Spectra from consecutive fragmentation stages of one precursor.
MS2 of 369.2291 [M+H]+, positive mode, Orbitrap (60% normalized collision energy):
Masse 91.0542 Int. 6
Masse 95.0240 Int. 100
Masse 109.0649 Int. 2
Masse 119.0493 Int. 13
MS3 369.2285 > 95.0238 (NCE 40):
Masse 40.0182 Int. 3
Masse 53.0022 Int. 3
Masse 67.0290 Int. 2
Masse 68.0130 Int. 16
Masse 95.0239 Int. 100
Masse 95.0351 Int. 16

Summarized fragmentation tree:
C21H29N4O2+ -(C17H26N2O)-> C4H3N2O+
What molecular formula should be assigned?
C21H28N4O2
Structure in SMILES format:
Cc1ccccc1C(=O)NC1CCN(C(=O)c2cnn(C(C)(C)C)c2)CC1
